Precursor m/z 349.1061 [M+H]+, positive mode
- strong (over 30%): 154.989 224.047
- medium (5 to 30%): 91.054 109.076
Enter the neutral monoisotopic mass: 348.0989. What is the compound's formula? C16H17ClN4O3. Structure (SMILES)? COc1cc(N2CCN(C(=O)c3cc(O)ccc3Cl)CC2)ncn1. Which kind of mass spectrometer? Orbitrap ID-X. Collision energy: 45% (normalized).
